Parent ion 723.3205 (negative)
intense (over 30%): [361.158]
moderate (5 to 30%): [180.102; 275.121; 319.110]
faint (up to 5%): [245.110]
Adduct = [2M-H]-
Formula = C19H23FN2O4
Fragments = 319.110 C16H16FN2O4-, 180.102 C10H14NO2-
Smiles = Cc1[nH]c(C(=O)NCc2ccc(CO)c(F)c2)c(C)c1C(=O)OC(C)C
Name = propan-2-yl 5-({[3-fluoro-4-(hydroxymethyl)phenyl]methyl}carbamoyl)-2,4-dimethyl-1H-pyrrole-3-carboxylate
Instrument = Bruker timsTOF Pro 2
Collision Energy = 60 eV
Ccs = 258.6
